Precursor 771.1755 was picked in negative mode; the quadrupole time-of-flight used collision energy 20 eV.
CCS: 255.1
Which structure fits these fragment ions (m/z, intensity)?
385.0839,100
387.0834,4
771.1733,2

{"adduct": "[2M-H]-", "neutral_mass": "386.0912", "formula": "C17H17F3N2O3S", "fragments": "385.0839 C17H16F3N2O3S-"}
